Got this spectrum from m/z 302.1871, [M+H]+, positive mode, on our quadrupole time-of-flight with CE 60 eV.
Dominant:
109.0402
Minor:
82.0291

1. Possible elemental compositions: C17H23N3O2 (+2.6 ppm), C15H28NO3P (-2.8 ppm), C11H25F2N3O4 (-4.9 ppm), C14H27N3O2S (-8.5 ppm); 15 CHNOPSFCl formulas within 10 ppm
2. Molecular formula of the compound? C17H23N3O2
3. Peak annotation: 109.0402 C5H5N2O+
4. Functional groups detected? amide; benzene ring; pyrazole
5. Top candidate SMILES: Cn1cc(C(=O)NCCOc2ccc(C(C)(C)C)cc2)cn1
